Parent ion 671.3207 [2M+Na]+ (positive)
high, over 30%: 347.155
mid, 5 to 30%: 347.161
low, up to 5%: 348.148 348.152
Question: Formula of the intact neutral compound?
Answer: C17H22F2N2O2
Question: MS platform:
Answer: Bruker timsTOF Pro 2
Question: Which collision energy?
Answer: 20 eV
Question: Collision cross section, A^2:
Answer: 253.0
